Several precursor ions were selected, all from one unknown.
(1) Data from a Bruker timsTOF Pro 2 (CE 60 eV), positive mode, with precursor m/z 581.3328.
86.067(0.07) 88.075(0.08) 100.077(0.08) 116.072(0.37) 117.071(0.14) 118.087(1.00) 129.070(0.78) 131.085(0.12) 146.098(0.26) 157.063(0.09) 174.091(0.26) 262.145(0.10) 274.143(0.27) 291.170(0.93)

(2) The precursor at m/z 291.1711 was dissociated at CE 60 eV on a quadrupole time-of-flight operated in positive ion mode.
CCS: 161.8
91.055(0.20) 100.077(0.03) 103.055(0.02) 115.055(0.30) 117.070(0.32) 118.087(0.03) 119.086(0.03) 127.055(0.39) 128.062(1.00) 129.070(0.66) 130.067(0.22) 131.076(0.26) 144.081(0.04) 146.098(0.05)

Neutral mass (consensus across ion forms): 290.1628 from 581.3328 as [2M+H]+; 290.1638 from 291.1711 as [M+H]+
Elemental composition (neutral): C16H22N2O3. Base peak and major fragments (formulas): from the [M+H]+ precursor, 129.070 C10H9+, 128.062 C10H8+, 127.055 C10H7+, 117.070 C9H9+, 115.055 C9H7+. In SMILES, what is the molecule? O=C(Cc1cccc2c1CCNC2)N1CCOC(CO)C1.
